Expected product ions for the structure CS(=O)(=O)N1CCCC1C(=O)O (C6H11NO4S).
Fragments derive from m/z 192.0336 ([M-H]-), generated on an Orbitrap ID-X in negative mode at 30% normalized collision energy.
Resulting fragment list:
63.9624:9[O2S-] 78.9859:35[CH3O2S-] 114.0562:100[C5H8NO2-] 192.0341:3[C6H10NO4S-]
